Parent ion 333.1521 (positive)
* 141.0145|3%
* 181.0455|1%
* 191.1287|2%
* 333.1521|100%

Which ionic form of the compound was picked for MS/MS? [M+H]+
Exact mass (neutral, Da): 332.1449
Which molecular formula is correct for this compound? C17H18F2N4O
Deduced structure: O=C(c1cc(F)cc(F)c1)N1CCC(c2nncn2C2CC2)CC1
Instrument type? Orbitrap ID-X
Collision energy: NCE 20
